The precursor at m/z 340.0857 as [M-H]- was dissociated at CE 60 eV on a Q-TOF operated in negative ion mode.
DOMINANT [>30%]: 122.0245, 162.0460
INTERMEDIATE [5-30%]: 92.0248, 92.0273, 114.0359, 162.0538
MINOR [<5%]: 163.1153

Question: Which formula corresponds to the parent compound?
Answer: C16H12FN5O3
Question: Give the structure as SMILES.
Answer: O=C(NCc1nc(-c2ccc(F)cc2)n[nH]1)c1ccc([N+](=O)[O-])cc1
